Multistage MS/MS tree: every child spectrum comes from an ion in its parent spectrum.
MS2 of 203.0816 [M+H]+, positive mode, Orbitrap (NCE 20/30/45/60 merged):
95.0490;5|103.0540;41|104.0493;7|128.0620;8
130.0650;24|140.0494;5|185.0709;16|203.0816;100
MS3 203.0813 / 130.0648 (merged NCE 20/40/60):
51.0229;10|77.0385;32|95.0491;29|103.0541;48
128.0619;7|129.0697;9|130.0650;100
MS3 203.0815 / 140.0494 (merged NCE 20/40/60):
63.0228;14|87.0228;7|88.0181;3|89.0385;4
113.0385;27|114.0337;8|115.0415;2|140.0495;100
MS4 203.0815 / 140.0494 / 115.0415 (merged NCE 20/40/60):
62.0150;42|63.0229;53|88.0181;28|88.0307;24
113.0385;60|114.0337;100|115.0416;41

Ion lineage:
C11H11N2O2+, minus CH5NO2 gives C10H6N+, minus C2H gives C8H5N+
Q: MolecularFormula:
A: C11H10N2O2
Q: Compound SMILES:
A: Cc1c(-c2ccccc2)n[nH]c1C(=O)O
